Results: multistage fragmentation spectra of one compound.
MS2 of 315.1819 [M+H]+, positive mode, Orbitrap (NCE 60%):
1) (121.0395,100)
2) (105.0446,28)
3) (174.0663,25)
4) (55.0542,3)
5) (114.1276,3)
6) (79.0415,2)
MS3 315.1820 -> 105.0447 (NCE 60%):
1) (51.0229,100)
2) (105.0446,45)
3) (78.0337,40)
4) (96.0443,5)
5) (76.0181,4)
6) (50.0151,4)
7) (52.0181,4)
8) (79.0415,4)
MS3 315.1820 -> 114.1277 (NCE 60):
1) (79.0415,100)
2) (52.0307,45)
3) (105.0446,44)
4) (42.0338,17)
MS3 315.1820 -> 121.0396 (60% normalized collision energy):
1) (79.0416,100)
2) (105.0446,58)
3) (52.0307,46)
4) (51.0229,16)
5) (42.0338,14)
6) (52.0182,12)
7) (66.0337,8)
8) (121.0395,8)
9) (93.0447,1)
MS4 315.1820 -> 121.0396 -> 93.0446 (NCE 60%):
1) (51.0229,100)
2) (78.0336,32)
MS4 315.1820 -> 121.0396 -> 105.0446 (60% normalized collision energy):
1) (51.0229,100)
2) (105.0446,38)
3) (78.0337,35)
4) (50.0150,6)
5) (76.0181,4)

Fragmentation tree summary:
C17H23N4O2+ -(C10H7N3O2)-> C7H16N+
{"formula": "C17H22N4O2", "smiles": "CC1(C)CCN(C(=O)CCc2nc(-c3ccncc3)no2)CC1"}
